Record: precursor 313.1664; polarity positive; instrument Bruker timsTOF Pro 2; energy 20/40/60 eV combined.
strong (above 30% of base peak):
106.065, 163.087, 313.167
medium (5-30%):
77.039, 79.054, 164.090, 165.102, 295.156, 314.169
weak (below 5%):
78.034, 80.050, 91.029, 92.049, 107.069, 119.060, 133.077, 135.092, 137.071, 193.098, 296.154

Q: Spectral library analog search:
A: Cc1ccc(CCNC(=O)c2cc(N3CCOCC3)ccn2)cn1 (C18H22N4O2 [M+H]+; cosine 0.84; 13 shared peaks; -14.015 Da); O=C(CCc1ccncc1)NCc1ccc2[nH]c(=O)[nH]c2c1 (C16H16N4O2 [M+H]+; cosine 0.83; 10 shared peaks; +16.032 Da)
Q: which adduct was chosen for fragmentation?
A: [M+H]+
Q: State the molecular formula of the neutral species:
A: C17H20N4O2
Q: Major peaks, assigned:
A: 295.156 C17H19N4O+, 165.102 C9H13N2O+, 163.087 C9H11N2O+, 106.065 C7H8N+, 77.039 C6H5+
Q: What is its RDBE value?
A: 10
Q: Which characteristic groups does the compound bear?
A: amide; pyridine; morpholine
Q: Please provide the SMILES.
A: O=C(NCc1cccc(C)n1)c1cc(N2CCOCC2)ccn1
